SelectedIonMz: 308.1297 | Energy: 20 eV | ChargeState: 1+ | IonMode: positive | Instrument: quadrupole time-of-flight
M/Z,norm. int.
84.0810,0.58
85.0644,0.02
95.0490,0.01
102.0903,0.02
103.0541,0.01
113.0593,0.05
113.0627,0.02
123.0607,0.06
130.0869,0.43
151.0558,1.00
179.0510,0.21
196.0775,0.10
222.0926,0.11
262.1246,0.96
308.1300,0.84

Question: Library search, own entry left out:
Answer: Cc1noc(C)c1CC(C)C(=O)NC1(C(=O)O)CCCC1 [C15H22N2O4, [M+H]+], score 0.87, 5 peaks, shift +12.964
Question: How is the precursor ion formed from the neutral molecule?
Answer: [M+H]+
Question: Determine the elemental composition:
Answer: C16H18FNO4
Question: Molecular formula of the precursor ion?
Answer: C16H19FNO4+
Question: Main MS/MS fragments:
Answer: 262.1246 C15H17FNO2+; 151.0558 C9H8FO+; 84.0810 C5H10N+
Question: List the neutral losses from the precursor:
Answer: CH2O2 (formic acid (or H2O + CO)) to 262.1246
Question: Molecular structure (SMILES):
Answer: O=C(NC(CC1CC1)C(=O)O)C1COc2cc(F)ccc2C1
